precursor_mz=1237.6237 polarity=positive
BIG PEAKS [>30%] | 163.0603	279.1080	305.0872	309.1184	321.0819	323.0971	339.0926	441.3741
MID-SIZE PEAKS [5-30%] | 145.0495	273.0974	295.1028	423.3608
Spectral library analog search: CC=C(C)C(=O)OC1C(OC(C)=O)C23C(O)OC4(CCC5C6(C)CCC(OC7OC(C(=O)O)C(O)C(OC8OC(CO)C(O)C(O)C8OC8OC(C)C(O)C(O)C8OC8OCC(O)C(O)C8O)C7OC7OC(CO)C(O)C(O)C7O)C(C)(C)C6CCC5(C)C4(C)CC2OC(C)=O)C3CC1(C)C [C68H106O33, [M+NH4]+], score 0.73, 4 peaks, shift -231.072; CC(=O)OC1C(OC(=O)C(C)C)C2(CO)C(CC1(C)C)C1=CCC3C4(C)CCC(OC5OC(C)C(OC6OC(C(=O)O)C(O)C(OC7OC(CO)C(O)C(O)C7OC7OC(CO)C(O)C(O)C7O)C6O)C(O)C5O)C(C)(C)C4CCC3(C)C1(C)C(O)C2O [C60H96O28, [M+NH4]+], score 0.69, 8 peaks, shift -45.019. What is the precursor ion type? [M+H]+. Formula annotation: C59H96O27. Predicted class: Terpene glycosides. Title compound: Primulic acid 2. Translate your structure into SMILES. CC1OC(OC2C(OC3C(O)C(C(=O)O)OC(OC4CCC5(C)C(CCC6(C)C5CCC57OCC8(CCC(C)(C)CC85)C(O)CC67C)C4(C)C)C3OC3OC(CO)C(OC4OCC(O)C(O)C4O)C(O)C3O)OC(CO)C(O)C2O)C(O)C(O)C1O. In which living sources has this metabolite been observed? Primula veris. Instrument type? Orbitrap ID-X. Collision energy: NCE 15.
